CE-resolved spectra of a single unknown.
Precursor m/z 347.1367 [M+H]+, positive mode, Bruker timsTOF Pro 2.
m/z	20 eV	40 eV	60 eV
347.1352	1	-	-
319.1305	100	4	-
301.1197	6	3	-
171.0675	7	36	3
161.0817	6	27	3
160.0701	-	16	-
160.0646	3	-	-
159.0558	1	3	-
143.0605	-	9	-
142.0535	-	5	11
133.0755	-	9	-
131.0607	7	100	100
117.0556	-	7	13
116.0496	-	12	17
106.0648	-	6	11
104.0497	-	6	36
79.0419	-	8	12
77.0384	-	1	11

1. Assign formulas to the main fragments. 171.0675 C9H7N4+, 161.0817 C8H9N4+, 117.0556 C8H7N+, 116.0496 C8H6N+, 106.0648 C7H8N+, 104.0497 C7H6N+, 79.0419 C5H5N+, 77.0384 C6H5+
2. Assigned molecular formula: C17H14N8O
3. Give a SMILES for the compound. O=C(Cc1ccc(-n2cnnn2)cc1)Nc1cc(-c2ccncc2)n[nH]1
